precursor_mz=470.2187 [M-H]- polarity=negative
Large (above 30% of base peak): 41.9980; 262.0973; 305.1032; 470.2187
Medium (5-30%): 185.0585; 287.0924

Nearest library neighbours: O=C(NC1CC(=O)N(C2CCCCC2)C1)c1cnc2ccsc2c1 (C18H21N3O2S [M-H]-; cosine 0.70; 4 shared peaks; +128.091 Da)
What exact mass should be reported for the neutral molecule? 471.2270
Which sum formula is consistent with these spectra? C27H29N5O3
Which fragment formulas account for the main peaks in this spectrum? 305.1032 C17H13N4O2-; 262.0973 C16H12N3O-; 41.9980 CNO-
Which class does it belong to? Benzenoids > Benzene and substituted derivatives > Diphenylethers
Please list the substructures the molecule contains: amide, benzene ring, piperidine, pyrazole
Best-matching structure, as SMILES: C=CC(=O)N1CCC(C2CCNc3c(C(N)=O)c(-c4ccc(Oc5ccccc5)cc4)nn32)CC1
Identify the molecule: Zanubrutinib
MS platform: Orbitrap ID-X
Which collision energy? merged NCE 20/45/60
